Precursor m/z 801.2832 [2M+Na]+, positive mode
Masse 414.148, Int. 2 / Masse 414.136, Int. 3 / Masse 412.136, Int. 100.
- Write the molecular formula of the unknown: C19H18F3N5O
- MS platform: Bruker timsTOF Pro 2
- Energy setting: 60 eV
- CCS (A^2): 287.5
